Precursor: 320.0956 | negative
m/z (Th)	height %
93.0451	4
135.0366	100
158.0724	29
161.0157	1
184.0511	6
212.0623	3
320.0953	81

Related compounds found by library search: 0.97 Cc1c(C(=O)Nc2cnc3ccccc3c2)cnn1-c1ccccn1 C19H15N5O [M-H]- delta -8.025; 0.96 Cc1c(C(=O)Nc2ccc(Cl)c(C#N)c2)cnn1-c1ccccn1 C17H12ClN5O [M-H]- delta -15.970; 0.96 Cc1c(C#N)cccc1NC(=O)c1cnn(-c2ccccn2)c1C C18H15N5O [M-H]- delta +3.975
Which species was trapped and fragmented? [M-H]-
What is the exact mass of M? 321.1026
Molecular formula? C17H12FN5O
Give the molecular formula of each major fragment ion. 184.0511 C10H6N3O-, 158.0724 C9H8N3-, 135.0366 C7H4FN2-, 93.0451 C5H5N2-
Structure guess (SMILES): Cc1c(C(=O)Nc2ccc(F)c(C#N)c2)cnn1-c1ccccn1
MS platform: Bruker timsTOF Pro 2
Which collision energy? 20 eV
CCS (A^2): 176.7
